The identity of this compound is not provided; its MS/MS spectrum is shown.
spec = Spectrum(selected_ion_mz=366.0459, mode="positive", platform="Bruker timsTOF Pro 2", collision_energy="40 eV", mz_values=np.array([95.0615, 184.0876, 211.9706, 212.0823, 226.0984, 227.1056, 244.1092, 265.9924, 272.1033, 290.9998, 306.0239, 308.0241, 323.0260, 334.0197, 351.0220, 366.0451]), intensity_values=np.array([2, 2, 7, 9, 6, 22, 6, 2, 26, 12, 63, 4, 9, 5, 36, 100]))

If [M+H]+ is correct, the neutral compound is 366.0459 - 1.0073 = 365.0386 Da.
The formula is C15H16BrN3O3 (+3.1 ppm, RDBE 9).
With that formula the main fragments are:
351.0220 C14H14BrN3O3+, loss of a methyl radical (CH3)
334.0197 C14H13BrN3O2+, loss of methanol (CH4O)
306.0239 C13H13BrN3O+, loss of C2H4O2
272.1033 C14H14N3O3+, loss of CH3Br
244.1092 C13H14N3O2+, loss of C2H3BrO
226.0984 C13H12N3O+, loss of C2H5BrO2
212.0823 C12H10N3O+, loss of C3H7BrO2
Substructures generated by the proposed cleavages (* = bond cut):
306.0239 *C1CCn2c(nnc2-c2ccc(OC)c(Br)c2)C1
226.0984 *c1cc(-c2nnc3n2CCC(*)C3)ccc1OC
So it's COC(=O)C1CCn2c(nnc2-c2ccc(OC)c(Br)c2)C1, which fits C15H16BrN3O3.
